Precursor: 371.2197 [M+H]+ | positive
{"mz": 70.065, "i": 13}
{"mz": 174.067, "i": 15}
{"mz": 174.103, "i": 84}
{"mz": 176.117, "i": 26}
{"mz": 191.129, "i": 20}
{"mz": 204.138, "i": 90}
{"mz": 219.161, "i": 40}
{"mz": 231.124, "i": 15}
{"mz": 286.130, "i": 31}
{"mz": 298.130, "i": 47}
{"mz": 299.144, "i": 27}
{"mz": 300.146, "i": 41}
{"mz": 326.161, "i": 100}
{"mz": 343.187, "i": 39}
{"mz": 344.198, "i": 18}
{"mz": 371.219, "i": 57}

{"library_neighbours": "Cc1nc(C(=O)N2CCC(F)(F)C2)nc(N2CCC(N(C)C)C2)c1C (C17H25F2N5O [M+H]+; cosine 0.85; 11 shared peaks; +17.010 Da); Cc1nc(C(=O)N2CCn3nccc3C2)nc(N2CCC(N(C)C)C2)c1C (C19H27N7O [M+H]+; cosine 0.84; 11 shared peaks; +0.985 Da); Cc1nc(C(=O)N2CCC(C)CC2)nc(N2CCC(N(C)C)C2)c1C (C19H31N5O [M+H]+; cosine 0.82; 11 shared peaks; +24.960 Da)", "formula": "C19H26N6O2", "precursor_ion": "C19H27N6O2+", "fragments": "326.161 C17H20N5O2+; 300.146 C15H18N5O2+; 298.130 C15H16N5O2+; 219.161 C12H19N4+; 174.103 C10H12N3+", "groups": "amide; tertiary amine; pyrrolidine; pyrimidine", "smiles": "Cc1nc(C(=O)N2CCc3nocc3C2)nc(N2CCC(N(C)C)C2)c1C", "instrument": "Bruker timsTOF Pro 2", "collision_energy": "40 eV", "ccs": "191.0"}
